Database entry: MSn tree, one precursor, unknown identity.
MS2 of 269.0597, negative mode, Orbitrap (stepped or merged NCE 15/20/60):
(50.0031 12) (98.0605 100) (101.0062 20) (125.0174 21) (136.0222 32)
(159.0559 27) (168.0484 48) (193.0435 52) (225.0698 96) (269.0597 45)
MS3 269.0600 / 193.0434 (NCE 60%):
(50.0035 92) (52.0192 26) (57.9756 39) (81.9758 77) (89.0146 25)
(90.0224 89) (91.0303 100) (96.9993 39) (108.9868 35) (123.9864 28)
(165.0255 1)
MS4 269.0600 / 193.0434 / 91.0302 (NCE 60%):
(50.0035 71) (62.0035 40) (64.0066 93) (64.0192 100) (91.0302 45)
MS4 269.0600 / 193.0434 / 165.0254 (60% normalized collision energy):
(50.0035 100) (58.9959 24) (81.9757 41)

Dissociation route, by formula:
C11H13N2O4S-, minus C2H4O3 gives C9H9N2OS-, minus CH2N gives C8H7NOS-
{"adduct": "[M-H]-", "formula": "C11H14N2O4S", "smiles": "COc1nscc1CN(C)C(=O)C1(C(=O)O)CC1"}
